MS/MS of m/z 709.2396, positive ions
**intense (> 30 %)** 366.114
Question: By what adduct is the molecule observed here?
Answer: [2M+Na]+
Question: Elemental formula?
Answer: C19H21NO3S
Question: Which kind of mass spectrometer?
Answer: Bruker timsTOF Pro 2
Question: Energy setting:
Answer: 20 eV
Question: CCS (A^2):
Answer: 261.8
